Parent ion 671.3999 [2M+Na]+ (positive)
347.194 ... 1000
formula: C17H28N2O4
fragments: 347.194 C17H28N2NaO4+
instrument: Bruker timsTOF Pro 2
collision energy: 60 eV
ccs: 263.9
